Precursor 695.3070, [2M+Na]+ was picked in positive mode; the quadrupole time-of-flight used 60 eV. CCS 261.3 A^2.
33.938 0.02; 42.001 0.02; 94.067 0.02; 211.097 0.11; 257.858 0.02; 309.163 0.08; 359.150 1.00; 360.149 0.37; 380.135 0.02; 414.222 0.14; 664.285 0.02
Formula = C19H20N4O2
Smiles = CCOc1ccccc1C(=O)Nc1ccccc1-c1nncn1CC
